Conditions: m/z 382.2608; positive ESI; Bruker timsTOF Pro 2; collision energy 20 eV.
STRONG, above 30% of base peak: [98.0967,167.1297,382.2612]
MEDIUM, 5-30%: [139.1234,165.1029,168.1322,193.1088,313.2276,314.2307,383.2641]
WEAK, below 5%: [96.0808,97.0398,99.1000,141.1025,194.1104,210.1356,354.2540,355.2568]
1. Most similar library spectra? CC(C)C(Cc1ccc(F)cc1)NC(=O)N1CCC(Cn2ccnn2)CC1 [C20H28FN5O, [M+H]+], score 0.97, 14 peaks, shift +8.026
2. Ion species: [M+H]+
3. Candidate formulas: C14H33ClFN9 (+1.0 ppm), C19H32FN5O2 (-1.3 ppm), C22H31N5O (+1.7 ppm); 23 CHNOPSFCl formulas within 10 ppm
4. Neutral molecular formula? C22H31N5O
5. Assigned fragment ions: 313.2276 C20H29N2O+, 210.1356 C9H16N5O+, 193.1088 C9H13N4O+, 167.1297 C8H15N4+, 165.1029 C9H13N2O+, 139.1234 C8H15N2+, 98.0967 C6H12N+
6. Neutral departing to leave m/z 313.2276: C2H3N3
7. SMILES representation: O=C(NCC1(Cc2ccccc2)CCCC1)N1CCC(Cn2ccnn2)CC1
8. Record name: N-[(1-benzylcyclopentyl)methyl]-4-[(1H-1,2,3-triazol-1-yl)methyl]piperidine-1-carboxamide
